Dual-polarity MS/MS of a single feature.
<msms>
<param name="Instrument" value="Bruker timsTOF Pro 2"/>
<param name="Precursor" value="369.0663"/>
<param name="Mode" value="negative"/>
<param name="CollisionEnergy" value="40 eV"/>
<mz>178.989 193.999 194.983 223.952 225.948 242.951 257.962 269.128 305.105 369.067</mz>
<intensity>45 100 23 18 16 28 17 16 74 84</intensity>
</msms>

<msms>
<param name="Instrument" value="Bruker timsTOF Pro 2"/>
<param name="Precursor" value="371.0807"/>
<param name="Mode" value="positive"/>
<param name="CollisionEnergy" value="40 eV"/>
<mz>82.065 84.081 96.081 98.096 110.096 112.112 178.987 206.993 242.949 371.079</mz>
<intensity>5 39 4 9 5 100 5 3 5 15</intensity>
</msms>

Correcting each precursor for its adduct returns 370.0736 from 369.0663 as [M-H]-; 370.0734 from 371.0807 as [M+H]+.
1. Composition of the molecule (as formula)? C14H18ClF3N2O2S
2. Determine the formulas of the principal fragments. from the [M+H]+ precursor, 242.949 C7H3ClF3O2S+; 112.112 C7H14N+; 110.096 C7H12N+; 98.096 C6H12N+; 84.081 C5H10N+
3. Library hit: 4-chloro-N-(1-ethylpiperidin-3-yl)-3-(trifluoromethyl)benzene-1-sulfonamide
4. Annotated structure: CCN1CCCC(NS(=O)(=O)c2ccc(Cl)c(C(F)(F)F)c2)C1
